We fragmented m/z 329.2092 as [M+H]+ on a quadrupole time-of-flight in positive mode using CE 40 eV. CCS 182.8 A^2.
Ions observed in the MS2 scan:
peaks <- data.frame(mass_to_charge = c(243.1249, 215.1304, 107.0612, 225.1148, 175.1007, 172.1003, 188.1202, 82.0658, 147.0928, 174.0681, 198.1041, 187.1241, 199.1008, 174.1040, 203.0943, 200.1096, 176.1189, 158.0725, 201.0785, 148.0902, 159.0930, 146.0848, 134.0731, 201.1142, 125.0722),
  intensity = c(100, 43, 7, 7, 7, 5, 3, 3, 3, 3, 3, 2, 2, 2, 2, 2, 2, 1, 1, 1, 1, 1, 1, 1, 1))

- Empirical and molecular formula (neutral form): C17H24N6O
- Can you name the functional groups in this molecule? amide, secondary amine, piperazine, pyrazole, pyrimidine
- Exam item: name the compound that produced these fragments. 4,6-dimethyl-2-[4-(piperazine-1-carbonyl)-3-(propan-2-yl)-1H-pyrazol-1-yl]pyrimidine
- Compound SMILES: c1(C(=O)N2CCNCC2)cn(-c2nc(C)cc(C)n2)nc1C(C)C
